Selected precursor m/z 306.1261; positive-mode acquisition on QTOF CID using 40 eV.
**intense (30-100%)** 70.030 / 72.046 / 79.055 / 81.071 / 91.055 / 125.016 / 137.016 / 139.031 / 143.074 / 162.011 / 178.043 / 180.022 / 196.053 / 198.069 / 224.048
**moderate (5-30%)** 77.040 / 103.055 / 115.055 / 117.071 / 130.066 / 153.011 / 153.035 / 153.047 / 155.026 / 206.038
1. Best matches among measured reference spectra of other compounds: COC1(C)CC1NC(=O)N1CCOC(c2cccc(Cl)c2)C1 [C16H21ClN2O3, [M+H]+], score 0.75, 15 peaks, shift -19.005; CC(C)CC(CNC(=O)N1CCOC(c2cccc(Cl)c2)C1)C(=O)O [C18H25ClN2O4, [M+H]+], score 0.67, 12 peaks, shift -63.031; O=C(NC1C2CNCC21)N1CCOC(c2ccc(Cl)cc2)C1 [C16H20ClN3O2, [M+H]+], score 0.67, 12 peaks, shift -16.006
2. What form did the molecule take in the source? [M+H-H2O]+
3. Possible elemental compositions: C9H22N7O2PS (+0.2 ppm), C17H22ClNO3 (+1.8 ppm), C14H21F3NO2P (+9.9 ppm); 42 CHNOPSFCl formulas within 10 ppm
4. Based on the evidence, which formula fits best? C17H22ClNO3
5. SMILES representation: CC(O)(CC(=O)N1CCOC(c2ccc(Cl)cc2)C1)C1CC1
